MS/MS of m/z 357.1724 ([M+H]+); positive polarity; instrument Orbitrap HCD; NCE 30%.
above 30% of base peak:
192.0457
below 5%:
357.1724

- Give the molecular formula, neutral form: C19H21FN4O2
- Hydrogen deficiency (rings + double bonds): 11
- Inferred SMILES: Cn1nccc1C1CCCN(C(=O)c2cc3c(cc2F)NC(=O)CC3)C1
